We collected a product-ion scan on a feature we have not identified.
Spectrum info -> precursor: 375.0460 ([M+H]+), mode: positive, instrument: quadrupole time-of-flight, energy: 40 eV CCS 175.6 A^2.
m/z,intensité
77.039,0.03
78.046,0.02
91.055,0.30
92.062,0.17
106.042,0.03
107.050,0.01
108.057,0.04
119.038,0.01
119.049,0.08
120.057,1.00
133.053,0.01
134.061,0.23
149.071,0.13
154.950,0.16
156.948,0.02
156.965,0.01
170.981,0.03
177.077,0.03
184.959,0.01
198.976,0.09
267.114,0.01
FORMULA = C16H15BrN4O2
SMILES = COc1cccc(-c2nnn(CCOc3cccc(Br)c3)n2)c1
NAME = 2-[2-(3-bromophenoxy)ethyl]-5-(3-methoxyphenyl)-2H-1,2,3,4-tetrazole
